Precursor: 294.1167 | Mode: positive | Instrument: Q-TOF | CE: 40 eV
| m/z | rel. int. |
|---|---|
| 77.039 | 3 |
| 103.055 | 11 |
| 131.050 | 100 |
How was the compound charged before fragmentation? [M+H]+. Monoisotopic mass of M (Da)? 293.1086. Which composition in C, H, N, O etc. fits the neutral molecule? C15H19NO3S. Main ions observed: 131.050 C9H7O+; 103.055 C8H7+; 77.039 C6H5+. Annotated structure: CC1CCN(Cc2coc3ccccc23)CCS1(=O)=O. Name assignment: 4-[(1-benzofuran-3-yl)methyl]-7-methyl-1lambda6,4-thiazepane-1,1-dione.
